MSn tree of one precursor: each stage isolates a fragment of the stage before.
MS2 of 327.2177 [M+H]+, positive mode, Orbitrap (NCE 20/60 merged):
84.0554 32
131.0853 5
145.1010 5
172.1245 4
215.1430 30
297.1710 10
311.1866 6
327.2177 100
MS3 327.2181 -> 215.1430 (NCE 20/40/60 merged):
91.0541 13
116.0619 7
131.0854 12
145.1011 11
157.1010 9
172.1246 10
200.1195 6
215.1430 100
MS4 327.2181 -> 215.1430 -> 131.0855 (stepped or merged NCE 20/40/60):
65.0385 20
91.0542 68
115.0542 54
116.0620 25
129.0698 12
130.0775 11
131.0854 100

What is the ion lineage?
C19H27N4O+ -(C4H8N4)-> C15H19O+ -(C5H8O)-> C10H11+
Deduce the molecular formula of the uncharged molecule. C19H26N4O
Predicted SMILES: Cn1nncc1CNC(=O)c1ccc2c(c1)C(C)(C)CCC2(C)C
